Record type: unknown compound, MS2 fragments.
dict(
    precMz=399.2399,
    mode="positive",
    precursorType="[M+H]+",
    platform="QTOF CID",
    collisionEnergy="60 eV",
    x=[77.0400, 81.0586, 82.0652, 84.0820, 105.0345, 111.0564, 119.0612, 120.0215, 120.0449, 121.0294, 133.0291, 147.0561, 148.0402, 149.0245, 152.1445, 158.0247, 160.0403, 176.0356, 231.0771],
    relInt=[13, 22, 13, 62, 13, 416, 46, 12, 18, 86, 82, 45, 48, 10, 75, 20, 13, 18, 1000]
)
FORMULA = C22H30N4O3
GROUPS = amide; tertiary amine; benzene ring; piperidine
SMILES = CCc1nc(COc2ccc(C(=O)NC3CCN(C4CCCC4)CC3)cc2)no1
